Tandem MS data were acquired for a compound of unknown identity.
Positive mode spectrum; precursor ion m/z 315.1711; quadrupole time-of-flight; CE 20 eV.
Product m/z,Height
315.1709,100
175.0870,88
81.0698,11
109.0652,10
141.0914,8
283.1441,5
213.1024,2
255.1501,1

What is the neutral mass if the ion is [M+H]+? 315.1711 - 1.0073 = 314.1638 Da.
Entry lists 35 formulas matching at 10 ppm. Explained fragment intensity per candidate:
C11H22N8OS +0.3 ppm, 97%
C18H22N2O3 +2.5 ppm, 100%
C12H23N6O2P +5.8 ppm, 100%
C11H19FN8O2 +7.4 ppm, 100%
Fragment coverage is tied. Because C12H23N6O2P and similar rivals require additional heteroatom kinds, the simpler C18H22N2O3 is chosen (+2.5 ppm; RDBE 9).
Reading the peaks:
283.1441 C17H19N2O2+, loss of methanol (CH4O)
175.0870 C10H11N2O+, loss of C8H12O2
141.0914 C8H13O2+, loss of C10H10N2O
109.0652 C7H9O+, loss of C11H14N2O2
81.0698 C6H9+, loss of C12H14N2O3
Identity: methyl 4-{[3-(4-methyl-1,3-oxazol-2-yl)phenyl]amino}cyclohexane-1-carboxylate, C18H22N2O3, structure COC(=O)C1CCC(Nc2cccc(-c3nc(C)co3)c2)CC1.
